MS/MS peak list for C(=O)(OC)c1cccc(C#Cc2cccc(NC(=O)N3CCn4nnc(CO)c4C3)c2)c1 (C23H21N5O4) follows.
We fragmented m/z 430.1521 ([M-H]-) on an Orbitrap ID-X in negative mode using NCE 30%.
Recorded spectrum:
STRONG [> 30 %]: 153.0775 [C6H9N4O-]. MEDIUM [5–30 %]: 123.0671 [C5H7N4-]	250.0867 [C16H12NO2-]. WEAK [≤ 5 %]: 41.9980 [CNO-]	52.0188 [C3H2N-]	95.0609	135.0669.
